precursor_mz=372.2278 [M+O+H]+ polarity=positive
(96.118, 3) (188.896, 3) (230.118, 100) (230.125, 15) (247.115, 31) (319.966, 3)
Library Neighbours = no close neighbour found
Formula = C21H29N3O2
Name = 3-[(3aR,6aS)-5-methyl-octahydropyrrolo[3,4-c]pyrrole-2-carbonyl]-5-methoxy-2-methyl-1-propyl-1H-indole
Smiles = CCCn1c(C)c(C(=O)N2CC3CN(C)CC3C2)c2cc(OC)ccc21
Instrument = Bruker timsTOF Pro 2
Collision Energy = 20/40/60 eV combined
Ccs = 191.8
